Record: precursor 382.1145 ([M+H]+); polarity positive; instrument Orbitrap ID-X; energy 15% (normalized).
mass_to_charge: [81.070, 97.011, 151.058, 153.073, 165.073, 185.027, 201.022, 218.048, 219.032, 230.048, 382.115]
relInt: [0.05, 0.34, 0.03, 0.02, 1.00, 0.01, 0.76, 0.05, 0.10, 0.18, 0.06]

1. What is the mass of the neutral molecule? 381.1069
2. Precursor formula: C18H24NO4S2+
3. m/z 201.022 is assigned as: C8H9O4S+
4. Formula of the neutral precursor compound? C18H23NO4S2
5. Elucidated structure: COc1ccc(S(=O)(=O)NCC2(c3cccs3)CCCC2)c(OC)c1
